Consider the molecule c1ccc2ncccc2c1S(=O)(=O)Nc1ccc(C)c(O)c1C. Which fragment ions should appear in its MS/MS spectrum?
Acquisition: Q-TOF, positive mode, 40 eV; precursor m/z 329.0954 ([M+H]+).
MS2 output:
# 30-100%
129.058 [C9H7N+]; 137.084 [C8H11NO+]
# 5-30%
136.076 [C8H10NO+]; 194.027 [C9H8NO2S+]
# 0-5%
102.046 [C8H6+]; 108.081 [C7H10N+]; 122.060 [C7H8NO+]
Ion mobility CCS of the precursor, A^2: 171.3
